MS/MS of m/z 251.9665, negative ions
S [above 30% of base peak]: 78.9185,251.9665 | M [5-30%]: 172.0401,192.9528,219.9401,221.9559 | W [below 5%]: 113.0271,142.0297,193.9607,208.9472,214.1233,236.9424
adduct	[M-H]-
formula	C10H8BrNO2
fragments	221.9559 C9H5BrNO-, 219.9401 C9H3BrNO-, 192.9528 C8H4BrN-, 172.0401 C10H6NO2-, 78.9185 Br-
class	Indoles and derivatives
name	Methyl 6-bromo-1H-indole-3-carboxylate
smiles	COC(=O)c1c[nH]c2cc(Br)ccc12
reported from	Iotrochota purpurea
instrument	Orbitrap ID-X, MSn scans merged into one pseudo-MS2
collision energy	merged NCE 20/40/45/60
